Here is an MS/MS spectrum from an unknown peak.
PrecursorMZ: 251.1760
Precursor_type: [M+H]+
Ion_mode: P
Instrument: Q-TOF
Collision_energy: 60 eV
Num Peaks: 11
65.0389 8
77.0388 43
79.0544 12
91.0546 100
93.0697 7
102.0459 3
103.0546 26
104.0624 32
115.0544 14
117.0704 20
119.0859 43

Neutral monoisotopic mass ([M+H]+): 251.1760 - 1.0073 = 250.1687 Da
Tolerance 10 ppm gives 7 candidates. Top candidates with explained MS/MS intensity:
C7H22N8S -0.4 ppm, 0%
C14H22N2O2 +2.4 ppm, 95%
C7H19FN8O +8.5 ppm, 45%
Top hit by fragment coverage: C14H22N2O2 [+2.4 ppm, RDBE 5]
Annotated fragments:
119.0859 C9H11+, loss of C5H12N2O2
104.0624 C8H8+, loss of C6H15N2O2
103.0546 C8H7+, loss of C6H16N2O2
91.0546 C7H7+, loss of C7H16N2O2; benzyl/tropylium
77.0388 C6H5+, loss of C8H18N2O2; phenyl
Match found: C14H22N2O2 / COCCN(CC(N)=O)Cc1cc(C)ccc1C
